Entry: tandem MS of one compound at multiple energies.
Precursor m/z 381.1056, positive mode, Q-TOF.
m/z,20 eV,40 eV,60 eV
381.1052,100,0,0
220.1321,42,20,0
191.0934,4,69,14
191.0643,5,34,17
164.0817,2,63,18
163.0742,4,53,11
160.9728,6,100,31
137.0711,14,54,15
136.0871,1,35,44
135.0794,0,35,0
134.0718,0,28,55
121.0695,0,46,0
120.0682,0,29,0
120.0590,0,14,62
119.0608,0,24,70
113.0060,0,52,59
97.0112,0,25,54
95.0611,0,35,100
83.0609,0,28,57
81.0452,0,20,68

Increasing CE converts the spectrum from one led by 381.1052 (C16H21N4O3S2+) to one led by 95.0611 (C5H7N2+).
{"adduct": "[M+H]+", "fragments": "191.0934 C9H11N4O+, 164.0817 C8H10N3O+, 160.9728 C5H5O2S2+, 137.0711 C7H9N2O+, 136.0871 C7H10N3+, 134.0718 C7H8N3+, 120.0682 C7H8N2+, 119.0608 C7H7N2+", "formula": "C16H20N4O3S2", "smiles": "Cc1csc(S(=O)(=O)NC2CC(=O)N(C3CC3)C2c2ccnn2C)c1"}
